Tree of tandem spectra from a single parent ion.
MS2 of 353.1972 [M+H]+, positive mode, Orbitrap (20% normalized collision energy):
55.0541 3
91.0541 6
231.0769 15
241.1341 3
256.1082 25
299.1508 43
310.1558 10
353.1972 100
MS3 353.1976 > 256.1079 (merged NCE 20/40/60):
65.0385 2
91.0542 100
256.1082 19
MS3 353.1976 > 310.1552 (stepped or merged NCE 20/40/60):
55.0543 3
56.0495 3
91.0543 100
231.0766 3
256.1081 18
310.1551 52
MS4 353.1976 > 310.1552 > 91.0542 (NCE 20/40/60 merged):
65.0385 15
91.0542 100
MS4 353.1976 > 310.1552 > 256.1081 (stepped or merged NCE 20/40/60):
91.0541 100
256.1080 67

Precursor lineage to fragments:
C20H25N4O2+ -(C6H11N)-> C14H14N3O2+
C20H25N4O2+ -(C2H5N)-> C18H20N3O2+ -(C11H13N3O2)-> C7H7+
C20H25N4O2+ -(C2H5N)-> C18H20N3O2+ -(C4H6)-> C14H14N3O2+
- what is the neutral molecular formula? C20H24N4O2
- SMILES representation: C(Oc1cnc(C(=O)N2CCN(CC3CC3)CC2)cn1)c1ccccc1
